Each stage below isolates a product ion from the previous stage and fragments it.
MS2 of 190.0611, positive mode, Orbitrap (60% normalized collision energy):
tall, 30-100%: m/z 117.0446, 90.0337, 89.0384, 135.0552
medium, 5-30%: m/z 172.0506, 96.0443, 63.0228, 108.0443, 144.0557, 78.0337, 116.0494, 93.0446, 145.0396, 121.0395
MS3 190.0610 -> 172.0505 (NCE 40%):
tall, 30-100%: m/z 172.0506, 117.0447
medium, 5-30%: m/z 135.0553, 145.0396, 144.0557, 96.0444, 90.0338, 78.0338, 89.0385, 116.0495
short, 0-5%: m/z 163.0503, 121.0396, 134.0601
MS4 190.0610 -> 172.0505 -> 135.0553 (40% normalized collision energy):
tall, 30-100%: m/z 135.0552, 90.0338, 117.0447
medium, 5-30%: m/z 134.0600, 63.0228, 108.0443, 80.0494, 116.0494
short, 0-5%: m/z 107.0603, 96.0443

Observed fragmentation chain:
C9H8N3O2+ -(H2O)-> C9H6N3O+
Adduct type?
[M+H]+
Formula:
C9H7N3O2
Structure, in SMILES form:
O=C(O)c1cccnc1-n1cccn1
